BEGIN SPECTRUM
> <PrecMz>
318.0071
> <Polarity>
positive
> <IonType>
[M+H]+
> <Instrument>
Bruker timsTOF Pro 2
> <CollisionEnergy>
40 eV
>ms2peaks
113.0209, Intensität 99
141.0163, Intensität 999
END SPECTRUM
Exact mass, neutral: 316.9992
Candidate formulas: C12H9F2NO3S2 (+2.0 ppm), C16H9Cl2NO2 (-3.8 ppm), C8H10Cl2FN3O5 (+5.3 ppm), C7H10ClFN3O6P (+5.8 ppm); 75 CHNOPSFCl formulas within 10 ppm
Formula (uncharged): C12H9F2NO3S2
What's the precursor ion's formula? C12H10F2NO3S2+
Functional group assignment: amide, sulfone, benzene ring, thiophene, aryl fluoride
SMILES: Fc1ccc(C(=O)Nc2sccc2S(C)(=O)=O)c(F)c1
